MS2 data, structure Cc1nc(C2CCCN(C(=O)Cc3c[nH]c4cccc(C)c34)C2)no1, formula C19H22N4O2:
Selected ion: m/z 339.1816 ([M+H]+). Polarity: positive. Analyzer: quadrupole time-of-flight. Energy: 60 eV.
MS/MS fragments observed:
91.055[4]; 109.076[5]; 115.055[7]; 117.070[2]; 126.103[12]; 128.051[2]; 129.058[4]; 139.087[2]; 142.066[5]; 143.074[13]; 144.081[100]; 168.114[3]
